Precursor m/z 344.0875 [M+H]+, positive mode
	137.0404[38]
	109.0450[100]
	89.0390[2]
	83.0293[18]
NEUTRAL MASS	343.0791
FORMULA	C17H14FN3O2S
FRAGMENTS	137.0404 C8H6FO+; 109.0450 C7H6F+
NAME	4-fluoro-N-[3-(3-methoxyphenyl)-1,2,4-thiadiazol-5-yl]-2-methylbenzamide
SMILES	COc1cccc(-c2nsc(NC(=O)c3ccc(F)cc3C)n2)c1
INSTRUMENT	Bruker timsTOF Pro 2
COLLISION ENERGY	60 eV
